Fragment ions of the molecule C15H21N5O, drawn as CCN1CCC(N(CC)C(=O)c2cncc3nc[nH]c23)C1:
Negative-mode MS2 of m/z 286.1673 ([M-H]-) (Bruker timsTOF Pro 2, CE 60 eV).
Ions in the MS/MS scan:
(116.0248,69) (117.0327,72) (118.0404,100) (131.0486,11)
(143.0356,4) (144.0562,5) (187.0639,12) (189.0783,14)
Collision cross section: 171.3
